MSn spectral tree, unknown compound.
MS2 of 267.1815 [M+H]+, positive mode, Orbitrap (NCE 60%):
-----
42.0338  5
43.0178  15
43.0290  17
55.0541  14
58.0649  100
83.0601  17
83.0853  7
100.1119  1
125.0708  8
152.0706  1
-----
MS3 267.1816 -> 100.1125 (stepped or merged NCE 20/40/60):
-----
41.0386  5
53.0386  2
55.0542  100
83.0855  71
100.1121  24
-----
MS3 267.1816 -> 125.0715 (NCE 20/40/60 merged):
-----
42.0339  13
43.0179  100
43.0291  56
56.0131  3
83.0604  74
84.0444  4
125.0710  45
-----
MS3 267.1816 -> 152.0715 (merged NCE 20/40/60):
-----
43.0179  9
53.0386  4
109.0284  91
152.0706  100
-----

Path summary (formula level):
C13H23N4O2+ -(C7H9N3O2)-> C6H14N+
C13H23N4O2+ -(C7H14N2O)-> C6H9N2O+
1. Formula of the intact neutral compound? C13H22N4O2
2. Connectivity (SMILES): Cc1nc(C(C)(C)NC(=O)NCC2CCCC2)no1
